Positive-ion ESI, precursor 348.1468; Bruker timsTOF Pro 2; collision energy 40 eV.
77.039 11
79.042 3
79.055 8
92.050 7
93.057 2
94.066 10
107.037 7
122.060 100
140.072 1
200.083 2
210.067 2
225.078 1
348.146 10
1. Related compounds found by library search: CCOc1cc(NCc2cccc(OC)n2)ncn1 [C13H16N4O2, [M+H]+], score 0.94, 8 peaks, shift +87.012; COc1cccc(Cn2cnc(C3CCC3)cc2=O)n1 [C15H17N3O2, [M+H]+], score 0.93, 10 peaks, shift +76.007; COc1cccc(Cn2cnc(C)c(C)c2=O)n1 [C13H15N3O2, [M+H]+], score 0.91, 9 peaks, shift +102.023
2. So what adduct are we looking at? [M+H]+
3. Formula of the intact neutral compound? C19H17N5O2
4. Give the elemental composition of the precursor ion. C19H18N5O2+
5. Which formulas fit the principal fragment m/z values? 122.060 C7H8NO+, 107.037 C4H3N4+, 94.066 C6H8N+, 92.050 C6H6N+, 79.055 C6H7+, 79.042 C5H5N+, 77.039 C6H5+
6. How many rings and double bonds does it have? 14
7. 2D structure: COc1cccc(Cn2cnc3c(cnn3-c3ccccc3C)c2=O)n1
